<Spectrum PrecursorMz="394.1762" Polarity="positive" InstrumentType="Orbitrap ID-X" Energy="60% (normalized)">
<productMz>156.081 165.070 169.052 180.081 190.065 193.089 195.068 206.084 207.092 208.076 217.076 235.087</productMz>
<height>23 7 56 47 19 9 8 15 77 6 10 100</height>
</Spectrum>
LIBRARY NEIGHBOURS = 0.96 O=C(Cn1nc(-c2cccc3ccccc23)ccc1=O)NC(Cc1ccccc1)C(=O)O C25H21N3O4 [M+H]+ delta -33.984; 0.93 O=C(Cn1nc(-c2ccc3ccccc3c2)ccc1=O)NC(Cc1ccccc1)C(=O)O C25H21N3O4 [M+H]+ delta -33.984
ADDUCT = [M+H]+
NEUTRAL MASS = 393.1689
CANDIDATE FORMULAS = C22H23N3O4 (+0.2 ppm), C15H23N9O2S (-1.6 ppm), C17H23F4N3O3 (+3.5 ppm), C10H26F3N9S2 (-3.9 ppm), C16H32N3O2PS2 (+4.0 ppm); 48 CHNOPSFCl formulas within 5 ppm
FORMULA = C22H23N3O4
SMILES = CC(C)CC(NC(=O)Cn1nc(-c2cccc3ccccc23)ccc1=O)C(=O)O
